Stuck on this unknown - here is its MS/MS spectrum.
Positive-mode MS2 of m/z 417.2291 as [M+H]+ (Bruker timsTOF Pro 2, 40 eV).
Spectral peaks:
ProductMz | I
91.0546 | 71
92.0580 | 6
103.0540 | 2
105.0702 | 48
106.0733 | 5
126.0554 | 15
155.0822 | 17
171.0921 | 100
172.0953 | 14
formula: C25H28N4O2
smiles: CC(c1ccccc1)N1CC(C(=O)N(C)Cc2cnn(Cc3ccccc3)c2)CC1=O
